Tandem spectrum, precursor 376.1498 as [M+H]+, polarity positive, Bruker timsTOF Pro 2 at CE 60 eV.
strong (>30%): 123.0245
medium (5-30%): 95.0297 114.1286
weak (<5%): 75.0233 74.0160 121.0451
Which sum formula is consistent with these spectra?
C19H22FN3O2S
Identify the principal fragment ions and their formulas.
123.0245 C7H4FO+; 114.1286 C7H16N+; 95.0297 C6H4F+
Enter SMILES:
O=C(Nc1nc(CC(=O)N2CCCCCCC2)cs1)c1ccccc1F
Can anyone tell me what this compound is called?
N-{4-[2-(azocan-1-yl)-2-oxoethyl]-1,3-thiazol-2-yl}-2-fluorobenzamide
